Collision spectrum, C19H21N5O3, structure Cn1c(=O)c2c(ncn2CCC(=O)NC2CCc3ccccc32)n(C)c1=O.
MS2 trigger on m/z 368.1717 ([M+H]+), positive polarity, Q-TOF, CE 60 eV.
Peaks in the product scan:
{117.070, 1.00};{115.055, 0.41};{91.054, 0.19};{181.073, 0.09};{124.051, 0.05};{193.071, 0.03};{123.056, 0.03};{72.044, 0.02}
CCS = 187.0
